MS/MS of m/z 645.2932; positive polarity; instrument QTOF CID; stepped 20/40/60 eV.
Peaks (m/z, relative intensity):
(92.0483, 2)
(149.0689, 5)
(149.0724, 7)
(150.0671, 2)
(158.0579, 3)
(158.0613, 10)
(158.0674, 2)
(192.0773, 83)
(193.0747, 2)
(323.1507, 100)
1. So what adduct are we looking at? [2M+H]+
2. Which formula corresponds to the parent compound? C18H18N4O2
3. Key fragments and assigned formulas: 323.1507 C18H19N4O2+; 192.0773 C9H10N3O2+; 158.0613 C10H8NO+; 149.0724 C8H9N2O+
4. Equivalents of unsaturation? 12
5. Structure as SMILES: Cc1ccc2cc(C(=O)N3CCc4c(ncn(C)c4=O)C3)[nH]c2c1
6. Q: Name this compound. 3-methyl-7-(6-methyl-1H-indole-2-carbonyl)-3H,4H,5H,6H,7H,8H-pyrido[3,4-d]pyrimidin-4-one
